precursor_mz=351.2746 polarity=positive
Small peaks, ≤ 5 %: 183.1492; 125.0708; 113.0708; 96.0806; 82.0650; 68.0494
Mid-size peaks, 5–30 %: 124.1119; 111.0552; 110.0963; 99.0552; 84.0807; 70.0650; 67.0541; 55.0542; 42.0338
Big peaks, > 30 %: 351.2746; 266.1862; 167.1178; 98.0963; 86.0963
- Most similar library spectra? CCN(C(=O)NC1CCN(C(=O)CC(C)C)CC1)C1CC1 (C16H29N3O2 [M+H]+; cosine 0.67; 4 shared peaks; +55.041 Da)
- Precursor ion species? [M+H]+
- Which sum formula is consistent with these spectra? C19H34N4O2
- Structure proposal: CN1C2CCC1CN(C(=O)C(=O)NCC(C)(C)N1CCCCC1)CC2
- Which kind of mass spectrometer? Orbitrap ID-X, MSn scans merged into one pseudo-MS2
- Collision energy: stepped or merged NCE 20/40/45/60
